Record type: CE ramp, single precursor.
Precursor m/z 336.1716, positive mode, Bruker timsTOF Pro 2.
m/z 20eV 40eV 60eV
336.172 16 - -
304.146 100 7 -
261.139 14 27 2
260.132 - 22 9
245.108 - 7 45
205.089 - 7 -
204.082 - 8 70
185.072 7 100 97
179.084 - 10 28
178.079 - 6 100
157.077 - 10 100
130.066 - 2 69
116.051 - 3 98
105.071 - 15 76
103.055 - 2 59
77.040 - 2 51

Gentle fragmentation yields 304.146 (C19H18N3O+) as the main ion, while stronger fragmentation makes 157.077 (C10H9N2+) the main ion.
{"adduct": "[M+H]+", "fragments": "304.146 C19H18N3O+; 204.082 C15H10N+; 185.072 C11H9N2O+; 157.077 C10H9N2+; 130.066 C9H8N+; 116.051 C8H6N+; 105.071 C8H9+; 103.055 C8H7+", "formula": "C20H21N3O2", "smiles": "c1cc(C)n(-c2ccc(C(=O)NCc3cccc(COC)c3)cc2)n1"}
